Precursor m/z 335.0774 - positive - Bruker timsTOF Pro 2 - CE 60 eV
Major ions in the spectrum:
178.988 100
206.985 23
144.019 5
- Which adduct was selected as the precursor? [M+H]+
- Top-ranked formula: C14H14ClF3N2O2
- Which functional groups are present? amide; benzene ring; pyrrolidine; trifluoromethyl; aryl chloride
- Please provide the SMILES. CC1CN(C(=O)c2ccc(Cl)c(C(F)(F)F)c2)CC1C(N)=O
